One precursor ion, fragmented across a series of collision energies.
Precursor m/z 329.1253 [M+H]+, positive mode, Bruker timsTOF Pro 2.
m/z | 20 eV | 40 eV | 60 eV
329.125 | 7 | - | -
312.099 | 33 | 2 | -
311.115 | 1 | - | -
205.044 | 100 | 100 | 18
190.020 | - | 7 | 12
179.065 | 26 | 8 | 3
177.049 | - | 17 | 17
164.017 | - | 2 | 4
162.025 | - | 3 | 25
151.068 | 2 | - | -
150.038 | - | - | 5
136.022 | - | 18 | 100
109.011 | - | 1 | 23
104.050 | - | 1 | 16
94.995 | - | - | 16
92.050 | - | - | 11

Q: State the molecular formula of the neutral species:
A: C14H18F2N4OS
Q: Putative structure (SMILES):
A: Cc1nc(-c2cc(C(=O)NC(CCN)C(F)F)n(C)c2)cs1
Q: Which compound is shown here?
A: N-(4-amino-1,1-difluorobutan-2-yl)-1-methyl-4-(2-methyl-1,3-thiazol-4-yl)-1H-pyrrole-2-carboxamide
